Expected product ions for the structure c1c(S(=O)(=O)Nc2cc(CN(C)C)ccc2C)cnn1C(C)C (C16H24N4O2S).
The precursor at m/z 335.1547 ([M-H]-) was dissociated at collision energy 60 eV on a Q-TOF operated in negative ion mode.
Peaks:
{"ions": [[67.0303, 8], [93.0469, 5], [109.0773, 100], [118.0678, 3], [173.0384, 9]]}
